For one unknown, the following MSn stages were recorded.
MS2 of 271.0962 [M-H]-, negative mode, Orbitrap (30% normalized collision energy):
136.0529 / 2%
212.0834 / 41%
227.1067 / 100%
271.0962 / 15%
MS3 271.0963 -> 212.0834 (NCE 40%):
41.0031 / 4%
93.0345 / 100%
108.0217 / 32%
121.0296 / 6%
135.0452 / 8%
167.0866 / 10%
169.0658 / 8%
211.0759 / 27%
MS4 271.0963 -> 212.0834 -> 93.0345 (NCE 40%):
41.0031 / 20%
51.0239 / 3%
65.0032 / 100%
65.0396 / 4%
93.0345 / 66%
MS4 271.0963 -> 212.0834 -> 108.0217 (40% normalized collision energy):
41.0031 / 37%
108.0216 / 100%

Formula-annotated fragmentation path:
C16H15O4- -(C2H3O2)-> C14H12O2- -(C8H7O)-> C6H5O-
C16H15O4- -(C2H3O2)-> C14H12O2- -(C8H8)-> C6H4O2-
FORMULA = C16H16O4
CLASS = Phenylpropanoids and polyketides > Stilbenes
SMILES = COc1cc(O)c(C(=O)O)c(CCc2ccccc2)c1
